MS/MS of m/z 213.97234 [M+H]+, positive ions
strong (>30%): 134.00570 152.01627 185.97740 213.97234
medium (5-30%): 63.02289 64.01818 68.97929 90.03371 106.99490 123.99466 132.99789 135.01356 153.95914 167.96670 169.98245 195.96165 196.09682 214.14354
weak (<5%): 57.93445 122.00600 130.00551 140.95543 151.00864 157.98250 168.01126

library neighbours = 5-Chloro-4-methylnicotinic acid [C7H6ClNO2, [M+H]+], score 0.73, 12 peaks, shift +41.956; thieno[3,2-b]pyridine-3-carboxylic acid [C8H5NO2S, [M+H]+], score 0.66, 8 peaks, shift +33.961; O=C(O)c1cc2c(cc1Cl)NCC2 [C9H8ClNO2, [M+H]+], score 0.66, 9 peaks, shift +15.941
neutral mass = 212.9651
formula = C8H4ClNO2S
precursor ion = C8H5ClNO2S+
groups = carboxylic acid; pyridine; thiophene; aryl chloride
smiles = O=C(O)c1csc2ncc(Cl)cc12
instrument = Orbitrap ID-X, MSn scans merged into one pseudo-MS2
collision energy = NCE 20/40/45/60 merged
